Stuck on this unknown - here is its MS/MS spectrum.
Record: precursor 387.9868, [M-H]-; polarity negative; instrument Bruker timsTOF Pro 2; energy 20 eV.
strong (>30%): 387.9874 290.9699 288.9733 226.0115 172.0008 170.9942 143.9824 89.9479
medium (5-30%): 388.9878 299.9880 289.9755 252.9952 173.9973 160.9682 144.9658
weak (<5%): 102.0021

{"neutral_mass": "388.9939", "fragments": "226.0115 C8H8N3OS2-, 172.0008 C5H6N3S2-, 160.9682 C5H3Cl2N2-, 143.9824 C4H4N2S2-, 102.0021 C3H4NOS-", "formula": "C13H13Cl2N5OS2", "groups": "amide, thioether, pyridine, aryl chloride", "smiles": "CC(Sc1nnc(NC2CC2)s1)C(=O)Nc1ncc(Cl)cc1Cl", "name": "2-{[5-(cyclopropylamino)-1,3,4-thiadiazol-2-yl]sulfanyl}-N-(3,5-dichloropyridin-2-yl)propanamide"}
